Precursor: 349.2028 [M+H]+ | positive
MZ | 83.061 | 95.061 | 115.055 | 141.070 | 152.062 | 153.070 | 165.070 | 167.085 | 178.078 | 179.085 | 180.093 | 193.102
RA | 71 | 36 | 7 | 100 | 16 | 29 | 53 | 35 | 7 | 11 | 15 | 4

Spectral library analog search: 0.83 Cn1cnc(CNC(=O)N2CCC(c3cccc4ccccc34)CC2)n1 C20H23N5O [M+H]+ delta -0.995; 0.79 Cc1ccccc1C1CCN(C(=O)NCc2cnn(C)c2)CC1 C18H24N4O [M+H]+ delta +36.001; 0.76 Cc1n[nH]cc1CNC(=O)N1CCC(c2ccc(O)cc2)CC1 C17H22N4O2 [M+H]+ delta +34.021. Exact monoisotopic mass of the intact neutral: 348.1950. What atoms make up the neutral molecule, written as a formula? C21H24N4O. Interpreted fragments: 167.085 C13H11+; 165.070 C13H9+; 141.070 C11H9+; 95.061 C5H7N2+; 83.061 C4H7N2+. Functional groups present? urea; benzene ring; piperidine; pyrazole. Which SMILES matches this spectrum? Cc1n[nH]cc1CNC(=O)N1CCC(c2cccc3ccccc23)CC1. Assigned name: N-[(3-methyl-1H-pyrazol-4-yl)methyl]-4-(naphthalen-1-yl)piperidine-1-carboxamide. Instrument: Bruker timsTOF Pro 2. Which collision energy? 60 eV. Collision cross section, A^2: 195.4.
